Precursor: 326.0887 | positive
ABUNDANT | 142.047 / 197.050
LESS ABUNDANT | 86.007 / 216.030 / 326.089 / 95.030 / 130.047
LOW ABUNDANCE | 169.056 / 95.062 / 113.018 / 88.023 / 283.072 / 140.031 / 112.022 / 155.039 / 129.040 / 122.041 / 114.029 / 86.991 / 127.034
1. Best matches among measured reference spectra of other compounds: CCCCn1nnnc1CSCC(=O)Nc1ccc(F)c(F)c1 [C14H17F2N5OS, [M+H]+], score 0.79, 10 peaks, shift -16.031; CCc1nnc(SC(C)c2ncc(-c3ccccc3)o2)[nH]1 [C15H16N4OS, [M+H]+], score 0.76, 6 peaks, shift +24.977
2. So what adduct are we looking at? [M+H]+
3. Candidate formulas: C13H13F2N5OS (+1.6 ppm), C12H15ClF3N3O2 (+2.9 ppm), C16H7N9 (-3.1 ppm), C15H11F4N3O (-7.4 ppm); 65 CHNOPSFCl formulas within 10 ppm
4. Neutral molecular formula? C13H13F2N5OS
5. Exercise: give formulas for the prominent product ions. 142.047 C7H6F2N+, 140.031 C7H4F2N+, 130.047 C6H6F2N+, 88.023 C3H6NS+
6. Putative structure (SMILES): O=C(CSCc1nnnn1C1CC1)Nc1ccc(F)cc1F
7. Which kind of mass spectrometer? Bruker timsTOF Pro 2
8. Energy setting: stepped 20/40/60 eV
9. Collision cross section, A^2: 173.0
